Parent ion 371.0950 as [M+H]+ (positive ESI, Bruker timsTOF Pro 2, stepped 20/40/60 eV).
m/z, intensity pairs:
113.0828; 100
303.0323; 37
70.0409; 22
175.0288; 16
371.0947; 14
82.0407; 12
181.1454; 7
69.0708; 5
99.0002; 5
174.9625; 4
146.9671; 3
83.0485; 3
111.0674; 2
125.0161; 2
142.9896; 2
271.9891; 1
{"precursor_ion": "C15H20ClN4O3S+", "formula": "C15H19ClN4O3S", "rdbe": "8", "groups": "sulfonamide, benzene ring, aryl chloride", "smiles": "CN(Cc1nnc[nH]1)S(=O)(=O)c1cc(Cl)ccc1OCCC1CC1"}
